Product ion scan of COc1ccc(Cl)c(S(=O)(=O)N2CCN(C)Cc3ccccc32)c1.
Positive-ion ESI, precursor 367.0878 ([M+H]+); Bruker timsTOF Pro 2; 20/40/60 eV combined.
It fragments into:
faint	146.0934
moderate	91.0545, 120.0813, 132.0799, 133.0776, 134.0843, 147.0922, 161.1078, 162.1153
intense	117.0577, 118.0654, 130.0656, 367.0888
